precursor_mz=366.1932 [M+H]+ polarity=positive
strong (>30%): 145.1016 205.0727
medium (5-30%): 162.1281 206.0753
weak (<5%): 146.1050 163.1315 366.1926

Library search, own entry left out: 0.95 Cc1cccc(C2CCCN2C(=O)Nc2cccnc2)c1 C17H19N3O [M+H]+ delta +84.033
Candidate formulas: C20H23N5O2 (+2.0 ppm), C12H27F4N5OS (-3.6 ppm), C15H29FN3O4P (-5.6 ppm), C19H27NO6 (+5.7 ppm), C17H24F5N3 (-8.5 ppm); 41 CHNOPSFCl formulas within 10 ppm
Chemical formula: C20H23N5O2
Identify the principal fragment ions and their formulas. 205.0727 C9H9N4O2+; 162.1281 C11H16N+; 145.1016 C11H13+
Assigned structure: [nH]1c(CCC(=O)NCC2CCCc3ccccc32)nc2c(cnn2C)c1=O
Which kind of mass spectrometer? Bruker timsTOF Pro 2
Collision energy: 20 eV
CCS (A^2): 188.2
